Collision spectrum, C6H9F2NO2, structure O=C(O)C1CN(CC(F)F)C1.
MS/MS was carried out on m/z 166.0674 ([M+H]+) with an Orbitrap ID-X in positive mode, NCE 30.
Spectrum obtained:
41.0384 26
55.0176 524
73.0281 35
74.0398 81
80.0304 20
92.0304 22
94.0460 999
120.0619 20
122.0775 90
166.0676 99
